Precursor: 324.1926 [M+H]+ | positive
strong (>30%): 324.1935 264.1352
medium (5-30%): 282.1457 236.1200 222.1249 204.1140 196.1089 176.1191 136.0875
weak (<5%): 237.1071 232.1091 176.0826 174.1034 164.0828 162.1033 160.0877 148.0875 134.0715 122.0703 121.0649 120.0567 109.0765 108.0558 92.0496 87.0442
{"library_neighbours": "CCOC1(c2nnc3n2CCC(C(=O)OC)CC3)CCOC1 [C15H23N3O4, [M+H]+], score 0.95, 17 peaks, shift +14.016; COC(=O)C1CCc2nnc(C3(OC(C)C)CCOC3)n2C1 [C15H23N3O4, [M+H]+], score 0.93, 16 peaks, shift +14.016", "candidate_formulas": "C16H25N3O4 (+2.5 ppm), C15H30ClNO4 (-3.1 ppm), C9H22FN9O3 (+7.3 ppm), C11H23F2N7O2 (-8.7 ppm); 23 CHNOPSFCl formulas within 10 ppm", "formula": "C16H25N3O4", "rdbe": "6", "smiles": "C(C)(C)OC1(c2nnc3n2CCC(C(=O)OC)CC3)CCOC1", "instrument": "Bruker timsTOF Pro 2", "collision_energy": "stepped 20/40/60 eV", "ccs": "174.6"}
